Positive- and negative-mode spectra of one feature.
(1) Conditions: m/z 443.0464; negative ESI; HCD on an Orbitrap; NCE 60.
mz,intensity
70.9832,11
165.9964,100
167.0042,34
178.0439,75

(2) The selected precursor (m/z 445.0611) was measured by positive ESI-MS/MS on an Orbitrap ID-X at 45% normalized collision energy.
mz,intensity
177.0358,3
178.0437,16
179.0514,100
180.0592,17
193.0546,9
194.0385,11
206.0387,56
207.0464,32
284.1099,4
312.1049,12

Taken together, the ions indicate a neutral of 444.0537 from 443.0464 as [M-H]-, 444.0538 from 445.0611 as [M+H]+.
formula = C17H15F3N4O3S2
fragments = from the [M+H]+ precursor, 312.1049 C16H16N4OS+; 206.0387 C9H8N3OS+; 194.0385 C8H8N3OS+; 180.0592 C8H10N3S+
smiles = Cc1nnc2sc(C(=O)NCc3ccc(S(=O)(=O)C(F)(F)F)cc3)c(N)c2c1C
